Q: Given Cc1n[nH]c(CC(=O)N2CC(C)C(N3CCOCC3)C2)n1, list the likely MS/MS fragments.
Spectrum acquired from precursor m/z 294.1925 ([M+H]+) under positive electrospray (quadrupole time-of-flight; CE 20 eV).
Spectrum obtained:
294.193; 100% C14H24N5O2+ / 171.150; 79% C9H19N2O+ / 124.051; 12% C5H6N3O+ / 207.125; 5% C10H15N4O+ / 252.146; 4% C11H18N5O2+ / 84.081; 4% C5H10N+
CCS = 164.7
